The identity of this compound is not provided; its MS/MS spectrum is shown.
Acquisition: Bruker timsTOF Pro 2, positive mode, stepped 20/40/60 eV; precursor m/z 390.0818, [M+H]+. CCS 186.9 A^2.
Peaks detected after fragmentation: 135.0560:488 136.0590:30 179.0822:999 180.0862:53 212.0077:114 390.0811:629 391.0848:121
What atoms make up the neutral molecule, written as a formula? C18H20BrN3O2. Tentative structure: CC1Cc2c(C(=O)N3CCc4cc(Br)ccc4C3)n[nH]c2C(C)O1.
